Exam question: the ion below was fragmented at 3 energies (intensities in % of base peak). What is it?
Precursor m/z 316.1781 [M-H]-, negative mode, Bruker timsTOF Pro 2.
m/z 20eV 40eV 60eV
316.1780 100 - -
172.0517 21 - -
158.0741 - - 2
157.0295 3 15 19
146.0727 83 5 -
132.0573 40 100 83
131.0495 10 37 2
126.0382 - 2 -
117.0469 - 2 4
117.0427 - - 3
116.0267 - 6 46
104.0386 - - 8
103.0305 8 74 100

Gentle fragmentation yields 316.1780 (C16H22N5O2-) as the main ion, while stronger fragmentation makes 103.0305 (C6H3N2-) the main ion.
formula: C16H23N5O2
smiles: CC(C)C(NC(=O)CN(C)c1ccc(C#N)cn1)C(=O)N(C)C
name: 2-{2-[(5-cyanopyridin-2-yl)(methyl)amino]acetamido}-N,N,3-trimethylbutanamide
